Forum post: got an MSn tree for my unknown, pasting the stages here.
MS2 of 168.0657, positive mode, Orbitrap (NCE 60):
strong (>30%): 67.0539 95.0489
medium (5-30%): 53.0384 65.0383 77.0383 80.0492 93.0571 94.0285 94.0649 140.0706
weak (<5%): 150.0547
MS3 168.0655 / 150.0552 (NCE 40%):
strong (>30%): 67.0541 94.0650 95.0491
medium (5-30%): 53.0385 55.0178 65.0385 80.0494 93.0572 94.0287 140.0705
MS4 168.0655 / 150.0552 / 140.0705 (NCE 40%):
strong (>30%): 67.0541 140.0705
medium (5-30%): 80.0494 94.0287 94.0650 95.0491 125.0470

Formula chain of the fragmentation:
C8H10NO3+, minus H2O gives C8H8NO2+
1. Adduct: [M+H]+
2. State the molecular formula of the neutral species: C8H9NO3
3. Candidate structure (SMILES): CCc1c[nH]c(=O)c(C(=O)O)c1
